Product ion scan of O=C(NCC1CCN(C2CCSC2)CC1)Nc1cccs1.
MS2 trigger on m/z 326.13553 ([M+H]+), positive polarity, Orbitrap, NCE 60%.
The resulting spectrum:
44.97914 (12.5) = CHS+
53.03831 (2.6) = C4H5+
58.99468 (2.8) = C2H3S+
85.01022 (6.5) = C4H5S+
87.02586 (100.0) = C4H7S+
98.09600 (4.1) = C6H12N+
100.02113 (4.0) = C4H6NS+
141.10185 (3.1) = C7H13N2O+
